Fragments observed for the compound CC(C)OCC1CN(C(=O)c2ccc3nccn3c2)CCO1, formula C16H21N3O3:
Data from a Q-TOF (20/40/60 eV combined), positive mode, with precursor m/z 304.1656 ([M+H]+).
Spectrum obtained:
Strong: m/z 147.0561 [C8H7N2O+], 304.1657 [C16H22N3O3+]
Medium: m/z 117.0454 [C7H5N2+], 118.0531 [C7H6N2+], 119.0611 [C7H7N2+], 174.0667 [C9H8N3O+], 262.1185 [C13H16N3O3+]
Weak: m/z 78.0342 [C5H4N+], 132.0686, 145.0402 [C8H5N2O+], 146.0744, 174.1032 [C10H12N3+]
CCS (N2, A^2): 175.4
